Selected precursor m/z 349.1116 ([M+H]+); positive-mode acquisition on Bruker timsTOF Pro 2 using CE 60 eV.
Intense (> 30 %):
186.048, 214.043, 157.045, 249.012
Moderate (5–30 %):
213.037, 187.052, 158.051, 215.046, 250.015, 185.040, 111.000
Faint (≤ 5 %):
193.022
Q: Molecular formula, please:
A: C18H18ClFN2O2
Q: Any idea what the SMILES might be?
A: c1cc(Oc2ccc(Cl)cc2C(=O)N2CCC(N)CC2)ccc1F
